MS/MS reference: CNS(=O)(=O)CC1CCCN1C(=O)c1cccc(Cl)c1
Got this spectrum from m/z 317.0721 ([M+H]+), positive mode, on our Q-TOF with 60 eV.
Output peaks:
strong (>30%): 111.0001 [C6H4Cl+] 138.9948 [C7H4ClO+]
medium (5-30%): 75.0234 [C6H3+]
weak (<5%): 74.0157 [C6H2+]
CCS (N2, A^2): 167.1
